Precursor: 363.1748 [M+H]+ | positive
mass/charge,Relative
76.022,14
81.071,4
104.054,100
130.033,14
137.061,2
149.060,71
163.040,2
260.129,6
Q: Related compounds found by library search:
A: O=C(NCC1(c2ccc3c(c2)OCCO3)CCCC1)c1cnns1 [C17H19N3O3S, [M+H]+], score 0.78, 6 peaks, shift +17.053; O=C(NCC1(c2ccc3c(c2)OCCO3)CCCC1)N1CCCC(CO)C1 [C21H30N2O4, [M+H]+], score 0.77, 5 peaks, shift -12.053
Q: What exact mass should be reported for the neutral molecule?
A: 362.1664
Q: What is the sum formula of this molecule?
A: C19H26N2O3S
Q: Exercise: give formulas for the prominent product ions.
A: 260.129 C15H18NO3+, 149.060 C9H9O2+, 130.033 C5H8NOS+, 104.054 C4H10NS+, 76.022 C2H6NS+
Q: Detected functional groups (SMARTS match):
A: urea, thioether, benzene ring
Q: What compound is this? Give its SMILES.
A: O=C(NCC1(c2ccc3c(c2)OCCO3)CCCC1)N1CCSCC1
Q: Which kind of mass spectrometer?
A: Bruker timsTOF Pro 2
Q: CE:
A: 40 eV
Q: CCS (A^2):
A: 184.2
